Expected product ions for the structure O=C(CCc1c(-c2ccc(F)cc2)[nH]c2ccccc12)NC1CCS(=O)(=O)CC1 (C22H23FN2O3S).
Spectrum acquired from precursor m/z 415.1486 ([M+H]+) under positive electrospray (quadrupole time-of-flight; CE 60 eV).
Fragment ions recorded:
ions = [(177.070, 10, "C14H9+"), (196.069, 25), (197.077, 51), (204.081, 14), (222.072, 15, "C15H9FN+"), (223.079, 19), (224.088, 100, "C15H11FN+")]
CCS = 187.1
